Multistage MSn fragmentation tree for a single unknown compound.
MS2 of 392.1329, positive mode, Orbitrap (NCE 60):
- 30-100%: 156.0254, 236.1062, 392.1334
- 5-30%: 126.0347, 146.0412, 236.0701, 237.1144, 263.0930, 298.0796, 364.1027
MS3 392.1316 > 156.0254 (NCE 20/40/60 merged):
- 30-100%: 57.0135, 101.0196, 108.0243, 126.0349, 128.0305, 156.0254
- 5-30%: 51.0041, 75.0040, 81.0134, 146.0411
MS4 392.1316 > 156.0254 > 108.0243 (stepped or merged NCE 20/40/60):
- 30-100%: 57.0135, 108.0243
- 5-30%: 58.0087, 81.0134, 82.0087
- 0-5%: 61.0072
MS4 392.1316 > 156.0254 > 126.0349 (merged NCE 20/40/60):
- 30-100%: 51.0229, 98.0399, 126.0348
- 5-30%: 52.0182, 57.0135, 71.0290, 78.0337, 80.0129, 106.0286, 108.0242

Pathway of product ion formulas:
C21H16F2N5O+ -(C14H12N4)-> C7H4F2NO+ -(CHFO)-> C6H3FN+
Ionization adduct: [M+H]+
Deduce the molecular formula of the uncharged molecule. C21H15F2N5O
Write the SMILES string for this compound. Nc1ccc(F)c(C(=O)c2c[nH]c3ncc(-c4cnc(C5CC5)nc4)cc23)c1F
